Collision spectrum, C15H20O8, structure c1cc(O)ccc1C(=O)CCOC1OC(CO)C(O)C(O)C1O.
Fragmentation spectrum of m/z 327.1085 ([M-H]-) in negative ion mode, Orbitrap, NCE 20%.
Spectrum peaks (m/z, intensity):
59.0135/9(C2H3O2-)  71.0135/6(C3H3O2-)  89.0241/11(C3H5O3-)  101.0241/8(C4H5O3-)  113.0241/4(C5H5O3-)  119.0347/6(C4H7O4-)  147.0448/100(C9H7O2-)
